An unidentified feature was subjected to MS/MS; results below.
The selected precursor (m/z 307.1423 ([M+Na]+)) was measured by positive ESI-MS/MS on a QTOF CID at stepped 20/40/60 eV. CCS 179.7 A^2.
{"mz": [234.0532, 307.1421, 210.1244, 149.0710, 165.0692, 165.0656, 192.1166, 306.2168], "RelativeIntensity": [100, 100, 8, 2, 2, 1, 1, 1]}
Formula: C17H20N2O2
Smiles: c1ccc(-c2cc(C(=O)N(CC)CC)c(=O)[nH]c2C)cc1
Name: N,N-diethyl-6-methyl-2-oxo-5-phenyl-1,2-dihydropyridine-3-carboxamide
